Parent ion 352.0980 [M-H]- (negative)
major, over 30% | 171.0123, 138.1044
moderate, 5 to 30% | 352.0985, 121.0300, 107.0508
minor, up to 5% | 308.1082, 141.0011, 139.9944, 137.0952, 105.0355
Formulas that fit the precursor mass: C12H21Cl2F4N3 (+1.2 ppm), C15H19N3O5S (+2.1 ppm), C20H16FNO4 (-3.0 ppm), C10H17ClF5N5O (+3.1 ppm); 92 CHNOPSFCl formulas within 10 ppm. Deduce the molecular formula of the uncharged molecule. C15H19N3O5S. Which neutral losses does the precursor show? CO2 (carbon dioxide) to 308.1082. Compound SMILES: c1c(CCCC)n[nH]c1NS(=O)(=O)c1ccc(OC)c(C(=O)O)c1. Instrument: Bruker timsTOF Pro 2. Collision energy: stepped 20/40/60 eV. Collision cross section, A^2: 184.5.
